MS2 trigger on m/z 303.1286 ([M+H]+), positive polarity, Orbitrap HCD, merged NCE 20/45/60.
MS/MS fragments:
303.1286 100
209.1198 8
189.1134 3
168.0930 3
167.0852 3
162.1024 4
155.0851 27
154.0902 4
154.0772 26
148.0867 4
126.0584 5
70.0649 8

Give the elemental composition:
C12H19FN4O2S
Structure, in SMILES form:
CCc1ncnc(N2CCC(N(C)S(C)(=O)=O)C2)c1F
